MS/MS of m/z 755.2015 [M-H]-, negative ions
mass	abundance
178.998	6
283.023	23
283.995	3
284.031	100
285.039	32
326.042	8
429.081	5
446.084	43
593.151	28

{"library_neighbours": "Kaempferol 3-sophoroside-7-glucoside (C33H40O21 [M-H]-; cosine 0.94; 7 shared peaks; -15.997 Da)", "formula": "C33H40O20", "fragments": "593.151 C27H29O15-; 446.084 C21H18O11-; 285.039 C15H9O6-; 284.031 C15H8O6-; 283.023 C15H7O6-", "neutral_losses": "C6H10O5 (an anhydrohexose) to 593.151", "np_class": "Shikimates and Phenylpropanoids > Flavonoids > Flavonols", "name": "Kaempferol 3-O-neohesperidoside 7-O-glucoside", "smiles": "c1cc(O)ccc1-c1oc2cc(OC3OC(CO)C(O)C(O)C3O)cc(O)c2c(=O)c1OC1OC(CO)C(O)C(O)C1OC1OC(C)C(O)C(O)C1O", "instrument": "Orbitrap ID-X", "collision_energy": "NCE 30"}
